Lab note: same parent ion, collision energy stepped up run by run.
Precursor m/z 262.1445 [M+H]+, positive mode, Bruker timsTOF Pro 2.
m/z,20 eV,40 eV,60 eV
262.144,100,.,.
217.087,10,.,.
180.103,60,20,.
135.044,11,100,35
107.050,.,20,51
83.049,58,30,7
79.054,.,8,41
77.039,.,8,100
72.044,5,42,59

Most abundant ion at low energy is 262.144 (C15H20NO3+); at high energy it is 77.039 (C6H5+).
fragments: 217.087 C13H13O3+; 180.103 C10H14NO2+; 135.044 C8H7O2+; 107.050 C7H7O+; 83.049 C5H7O+; 79.054 C6H7+; 77.039 C6H5+; 72.044 C3H6NO+
formula: C15H19NO3
smiles: Cc1ccc(C(=O)N(C)C)cc1OC(=O)C1CC1C
